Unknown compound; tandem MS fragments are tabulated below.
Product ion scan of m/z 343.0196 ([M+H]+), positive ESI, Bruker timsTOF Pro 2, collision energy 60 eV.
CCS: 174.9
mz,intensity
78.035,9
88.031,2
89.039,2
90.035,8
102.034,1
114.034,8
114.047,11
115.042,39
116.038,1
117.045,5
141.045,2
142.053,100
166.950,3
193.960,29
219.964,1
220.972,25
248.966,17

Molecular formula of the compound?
C15H11BrN4O
Which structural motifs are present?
amide; benzene ring; pyridine; pyrazole; aryl bromide
Propose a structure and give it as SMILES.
c1ccc(NC(=O)c2ccc(-n3cc(Br)cn3)cc2)nc1
